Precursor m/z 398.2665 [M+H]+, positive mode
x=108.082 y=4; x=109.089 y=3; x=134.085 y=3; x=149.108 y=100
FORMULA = C21H31N7O
SMILES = CNC(=O)c1nc(C)c(C)c(N2CCC(NCc3nc4c(n3C)CCCC4)C2)n1
INSTRUMENT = Bruker timsTOF Pro 2
COLLISION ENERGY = 60 eV
CCS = 198.4
